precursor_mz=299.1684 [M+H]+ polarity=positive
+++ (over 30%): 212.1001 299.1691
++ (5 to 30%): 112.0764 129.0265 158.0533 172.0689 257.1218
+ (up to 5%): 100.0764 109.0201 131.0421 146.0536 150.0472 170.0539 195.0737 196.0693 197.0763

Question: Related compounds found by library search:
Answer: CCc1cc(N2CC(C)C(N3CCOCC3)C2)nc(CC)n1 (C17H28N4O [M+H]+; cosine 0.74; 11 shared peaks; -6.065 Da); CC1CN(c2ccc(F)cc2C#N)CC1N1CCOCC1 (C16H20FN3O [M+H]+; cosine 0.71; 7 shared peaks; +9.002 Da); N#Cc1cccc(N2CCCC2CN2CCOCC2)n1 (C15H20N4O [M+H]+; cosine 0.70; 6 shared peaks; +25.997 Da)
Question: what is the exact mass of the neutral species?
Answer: 298.1605
Question: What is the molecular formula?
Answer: C14H20F2N4O
Question: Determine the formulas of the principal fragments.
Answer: 257.1218 C11H15F2N4O+, 212.1001 C10H12F2N3+, 172.0689 C7H8F2N3+
Question: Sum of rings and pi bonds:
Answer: 6
Question: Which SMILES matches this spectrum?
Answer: CC1CN(c2cc(C(F)F)ncn2)CC1N1CCOCC1
Question: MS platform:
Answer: Bruker timsTOF Pro 2
Question: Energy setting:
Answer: stepped 20/40/60 eV
Question: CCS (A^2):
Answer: 172.6
